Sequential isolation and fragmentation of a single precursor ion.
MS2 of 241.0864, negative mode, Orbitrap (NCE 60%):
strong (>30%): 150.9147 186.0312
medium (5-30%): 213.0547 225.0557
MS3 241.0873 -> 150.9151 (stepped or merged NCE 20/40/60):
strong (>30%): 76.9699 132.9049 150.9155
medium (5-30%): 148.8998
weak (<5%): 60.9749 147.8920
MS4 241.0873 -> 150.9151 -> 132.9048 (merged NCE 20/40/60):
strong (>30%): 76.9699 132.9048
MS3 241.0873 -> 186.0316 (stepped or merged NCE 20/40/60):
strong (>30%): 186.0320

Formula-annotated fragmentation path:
C15H13O3- -(C4H7)-> C11H6O3-
- Ionization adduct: [M-H]-
- From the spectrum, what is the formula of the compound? C15H14O3
- Chemical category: Naphthalenes / Naphthoquinones
- Pathway, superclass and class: Polyketides / Naphthalenes / Naphthoquinones
- In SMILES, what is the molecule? CC(C)=CCC1=C(O)c2ccccc2C(=O)C1=O
- What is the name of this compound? lapachol
- Where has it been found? Tabebuia rosea, Handroanthus impetiginosus, Tectona grandis, Newbouldia laevis and others
